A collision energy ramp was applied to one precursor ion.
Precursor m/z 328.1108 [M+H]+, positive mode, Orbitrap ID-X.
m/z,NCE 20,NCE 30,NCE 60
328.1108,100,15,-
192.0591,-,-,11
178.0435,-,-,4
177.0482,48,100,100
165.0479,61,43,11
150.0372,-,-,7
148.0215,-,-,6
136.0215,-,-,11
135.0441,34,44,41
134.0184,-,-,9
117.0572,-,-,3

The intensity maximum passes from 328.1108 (C17H18N3O2S+) at low energy to 177.0482 (C9H9N2S+) at high energy.
formula: C17H17N3O2S
smiles: C(=O)(NCc1cc(-c2cccs2)nn1C)c1ccccc1OC
